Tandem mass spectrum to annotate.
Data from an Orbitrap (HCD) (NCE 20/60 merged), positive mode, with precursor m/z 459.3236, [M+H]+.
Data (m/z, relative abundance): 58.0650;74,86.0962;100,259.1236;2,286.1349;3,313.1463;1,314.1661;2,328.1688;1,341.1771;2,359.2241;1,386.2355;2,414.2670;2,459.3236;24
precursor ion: C28H39N6+
diagnostic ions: 58.0650 = dimethyliminium
formula: C28H38N6
rdbe: 13
smiles: Cc1cc(NCCCN(C)C)c2ccc3c(ccc4c(NCCCN(C)C)cc(C)nc43)c2n1
